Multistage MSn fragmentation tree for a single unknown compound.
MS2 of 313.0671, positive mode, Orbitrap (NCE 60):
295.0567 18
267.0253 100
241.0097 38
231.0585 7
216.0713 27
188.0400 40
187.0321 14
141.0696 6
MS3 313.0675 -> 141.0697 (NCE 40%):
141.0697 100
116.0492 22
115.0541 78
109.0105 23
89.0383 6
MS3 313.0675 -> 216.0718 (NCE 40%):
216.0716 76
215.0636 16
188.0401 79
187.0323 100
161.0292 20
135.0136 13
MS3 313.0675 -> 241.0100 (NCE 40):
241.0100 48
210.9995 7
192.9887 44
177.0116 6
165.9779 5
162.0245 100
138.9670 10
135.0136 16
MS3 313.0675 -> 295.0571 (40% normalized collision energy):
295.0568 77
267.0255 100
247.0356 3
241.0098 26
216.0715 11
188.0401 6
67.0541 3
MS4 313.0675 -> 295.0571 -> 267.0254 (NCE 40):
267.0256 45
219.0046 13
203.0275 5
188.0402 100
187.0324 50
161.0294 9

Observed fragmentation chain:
C13H17N2O3S2+ -(CH5O3S)-> C12H12N2S+
C13H17N2O3S2+ -(C4H8O)-> C9H9N2O2S2+
C13H17N2O3S2+ -(H2O)-> C13H15N2O2S2+ -(C2H4)-> C11H11N2O2S2+
{"adduct": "[M+H]+", "formula": "C13H16N2O3S2", "smiles": "CS(=O)(=O)c1cccc2sc(N3CCCC(O)C3)nc12"}
